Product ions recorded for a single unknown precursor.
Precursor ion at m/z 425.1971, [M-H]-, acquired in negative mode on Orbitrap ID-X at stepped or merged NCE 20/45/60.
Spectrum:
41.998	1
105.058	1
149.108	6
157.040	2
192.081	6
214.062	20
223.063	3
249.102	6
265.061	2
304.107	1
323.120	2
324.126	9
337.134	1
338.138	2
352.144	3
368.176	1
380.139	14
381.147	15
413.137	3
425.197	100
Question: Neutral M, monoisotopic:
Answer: 426.2056
Question: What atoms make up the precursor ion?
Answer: C26H25N4O2-
Question: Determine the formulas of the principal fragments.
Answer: 381.147 C24H19N3O2-, 380.139 C24H18N3O2-, 214.062 C11H8N3O2-
Question: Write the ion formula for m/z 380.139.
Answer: C24H18N3O2-
Question: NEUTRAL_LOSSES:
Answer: C2H7N (dimethylamine or ethylamine) to 380.139
Question: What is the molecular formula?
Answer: C26H26N4O2
Question: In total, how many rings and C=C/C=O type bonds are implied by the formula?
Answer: 16
Question: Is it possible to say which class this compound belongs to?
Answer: Organoheterocyclic compounds > Indoles and derivatives > Indolecarboxylic acids and derivatives
Question: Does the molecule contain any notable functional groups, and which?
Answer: amide, tertiary amine, benzene ring, indole
Question: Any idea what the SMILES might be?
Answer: CNC(=O)c1ccc2c(C(=Nc3cccc(CN(C)C)c3)c3ccccc3)c(O)[nH]c2c1
Question: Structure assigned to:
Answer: MEK inhibitor
